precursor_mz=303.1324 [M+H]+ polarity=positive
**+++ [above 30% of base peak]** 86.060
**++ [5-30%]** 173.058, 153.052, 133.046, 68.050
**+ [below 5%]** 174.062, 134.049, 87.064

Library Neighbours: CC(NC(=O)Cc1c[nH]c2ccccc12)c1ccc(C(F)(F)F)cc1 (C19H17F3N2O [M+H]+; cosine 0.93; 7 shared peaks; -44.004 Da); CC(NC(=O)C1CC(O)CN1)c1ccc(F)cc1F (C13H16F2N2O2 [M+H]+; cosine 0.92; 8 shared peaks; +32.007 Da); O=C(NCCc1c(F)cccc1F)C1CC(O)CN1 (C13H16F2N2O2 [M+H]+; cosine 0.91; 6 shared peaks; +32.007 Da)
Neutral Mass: 302.1242
Formula: C14H17F3N2O2
Precursor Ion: C14H18F3N2O2+
Fragments: 173.058 C9H8F3+; 86.060 C4H8NO+; 68.050 C4H6N+
Name: 4-hydroxy-N-{1-[3-(trifluoromethyl)phenyl]ethyl}pyrrolidine-2-carboxamide
Smiles: FC(F)(F)c1cccc(C(C)NC(=O)C2CC(O)CN2)c1
Instrument: Bruker timsTOF Pro 2
Collision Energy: 40 eV
